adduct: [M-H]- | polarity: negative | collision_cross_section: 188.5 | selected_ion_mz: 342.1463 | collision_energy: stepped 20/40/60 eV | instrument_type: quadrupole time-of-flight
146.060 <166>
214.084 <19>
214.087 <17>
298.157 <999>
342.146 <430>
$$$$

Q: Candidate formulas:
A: C18H21N3O4 (+1.1 ppm), C14H28F2NO2PS (-3.1 ppm), C19H22FN3S (+5.0 ppm), C15H25N3O4S (-8.7 ppm), C14H31ClNO2PS (+9.9 ppm); 51 CHNOPSFCl formulas within 10 ppm
Q: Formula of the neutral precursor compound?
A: C18H21N3O4
Q: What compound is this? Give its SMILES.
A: c12ccccc1CC(C(=O)NCCCc1nc(C(C)C)no1)OC2=O
